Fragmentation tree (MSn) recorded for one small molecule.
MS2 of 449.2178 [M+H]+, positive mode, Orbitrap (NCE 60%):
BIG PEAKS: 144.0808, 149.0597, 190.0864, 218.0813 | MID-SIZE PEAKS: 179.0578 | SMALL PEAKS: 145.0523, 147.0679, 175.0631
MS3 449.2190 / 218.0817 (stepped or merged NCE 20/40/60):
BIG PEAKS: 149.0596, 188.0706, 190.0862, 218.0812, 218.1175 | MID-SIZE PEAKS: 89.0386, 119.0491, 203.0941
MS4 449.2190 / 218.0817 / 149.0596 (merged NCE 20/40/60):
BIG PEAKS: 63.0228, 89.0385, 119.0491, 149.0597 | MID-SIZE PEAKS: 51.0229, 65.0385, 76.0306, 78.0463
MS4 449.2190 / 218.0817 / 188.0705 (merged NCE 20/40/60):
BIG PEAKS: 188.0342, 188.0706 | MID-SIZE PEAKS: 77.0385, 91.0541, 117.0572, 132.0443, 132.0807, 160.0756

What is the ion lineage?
C25H29N4O4+, minus C13H17N3O gives C12H12NO3+, minus CH2O gives C11H10NO2+
Candidate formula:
C25H28N4O4
So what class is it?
Carboxylic acids and derivatives
Resolved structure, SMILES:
COc1ccc(OC)c2c1cc(C(=O)NC(C)C(=O)NCCc1c[nH]c3ccccc13)n2C
